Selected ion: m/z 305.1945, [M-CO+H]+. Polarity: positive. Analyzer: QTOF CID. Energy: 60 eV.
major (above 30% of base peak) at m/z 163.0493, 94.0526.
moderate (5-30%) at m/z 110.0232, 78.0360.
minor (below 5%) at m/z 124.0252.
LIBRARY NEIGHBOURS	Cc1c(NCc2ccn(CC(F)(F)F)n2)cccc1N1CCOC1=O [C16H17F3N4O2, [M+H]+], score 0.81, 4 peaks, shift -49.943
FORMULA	C15H23F3N4O
NAME	3-(2-methylpropyl)-4-{[1-(2,2,2-trifluoroethyl)-1H-pyrazol-3-yl]methyl}-1,4-diazepan-2-one
SMILES	CC(C)CC1C(=O)NCCCN1Cc1ccn(CC(F)(F)F)n1
